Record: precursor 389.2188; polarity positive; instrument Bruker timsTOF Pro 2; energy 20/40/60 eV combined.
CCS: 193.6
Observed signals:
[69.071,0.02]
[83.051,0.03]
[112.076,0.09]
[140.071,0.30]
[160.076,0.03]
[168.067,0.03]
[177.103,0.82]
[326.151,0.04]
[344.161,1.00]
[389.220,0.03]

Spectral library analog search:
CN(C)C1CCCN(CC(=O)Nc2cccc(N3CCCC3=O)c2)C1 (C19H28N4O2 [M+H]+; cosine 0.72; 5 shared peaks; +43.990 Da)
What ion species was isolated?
[M+NH4]+
What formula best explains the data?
C20H25N3O4
What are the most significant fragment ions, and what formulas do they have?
344.161 C18H22N3O4+, 140.071 C7H10NO2+, 112.076 C6H10NO+
Connectivity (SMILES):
CC(C)c1ccc(-c2noc(CCC(=O)N3CCCCC3C(=O)O)n2)cc1
